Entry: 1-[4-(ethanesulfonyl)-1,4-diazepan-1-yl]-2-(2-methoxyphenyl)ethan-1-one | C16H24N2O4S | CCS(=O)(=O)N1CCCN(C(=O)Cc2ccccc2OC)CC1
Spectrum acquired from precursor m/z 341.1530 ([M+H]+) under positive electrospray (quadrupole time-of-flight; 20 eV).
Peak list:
strong (>30%): 193.101 341.154 [C16H25N2O4S+]
medium (5-30%): 121.065 [C8H9O+] 195.098
